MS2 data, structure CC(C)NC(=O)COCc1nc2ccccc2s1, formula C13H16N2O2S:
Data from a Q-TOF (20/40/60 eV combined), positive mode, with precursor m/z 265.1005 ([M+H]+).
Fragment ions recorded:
[148.0221] 100 (C8H6NS+) / [206.0276] 14 (C10H8NO2S+) / [104.0496] 10 / [108.0030] 5 / [265.1010] 4 (C13H17N2O2S+)
[121.0108] 4 / [178.0328] 2 (C9H8NOS+) / [77.0382] 2 (C6H5+)
Collision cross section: 159.2
